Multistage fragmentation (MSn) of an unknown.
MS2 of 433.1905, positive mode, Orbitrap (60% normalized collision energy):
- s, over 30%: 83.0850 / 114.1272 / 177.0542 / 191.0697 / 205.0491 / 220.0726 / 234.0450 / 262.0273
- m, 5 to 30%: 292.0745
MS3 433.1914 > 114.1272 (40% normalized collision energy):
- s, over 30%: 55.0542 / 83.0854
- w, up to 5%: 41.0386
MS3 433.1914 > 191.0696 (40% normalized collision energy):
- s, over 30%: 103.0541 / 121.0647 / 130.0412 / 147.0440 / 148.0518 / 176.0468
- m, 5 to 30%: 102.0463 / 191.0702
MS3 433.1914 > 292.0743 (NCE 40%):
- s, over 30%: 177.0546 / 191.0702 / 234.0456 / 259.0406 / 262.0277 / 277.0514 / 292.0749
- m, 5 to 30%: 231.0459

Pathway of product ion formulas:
C21H29N4O4S+ -(C14H13N3O4S)-> C7H16N+
C21H29N4O4S+ -(C10H18N4OS)-> C11H11O3+
C21H29N4O4S+ -(C8H15NO)-> C13H14N3O3S+
Question: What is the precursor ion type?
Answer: [M+H]+
Question: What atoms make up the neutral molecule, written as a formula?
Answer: C21H28N4O4S
Question: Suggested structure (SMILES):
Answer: c1nc2sc(C(c3ccc(OC)c(OC)c3OC)N(C)C3CCCCC3)c(O)n2n1
Question: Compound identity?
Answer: 5-[[cyclohexyl(methyl)amino](2,3,4-trimethoxyphenyl)methyl][1,3]thiazolo[3,2-b][1,2,4]triazol-6-ol
